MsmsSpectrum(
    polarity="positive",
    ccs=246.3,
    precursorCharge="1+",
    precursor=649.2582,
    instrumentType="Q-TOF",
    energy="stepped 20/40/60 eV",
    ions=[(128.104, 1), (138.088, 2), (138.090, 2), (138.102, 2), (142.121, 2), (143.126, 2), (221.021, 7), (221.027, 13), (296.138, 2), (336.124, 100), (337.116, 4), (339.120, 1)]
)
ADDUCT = [2M+Na]+
NEUTRAL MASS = 313.1348
FORMULA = C15H23NO4S
FRAGMENTS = 336.124 C15H23NNaO4S+
SMILES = COc1cccc(S(=O)(=O)CCN2CCCCC2CO)c1
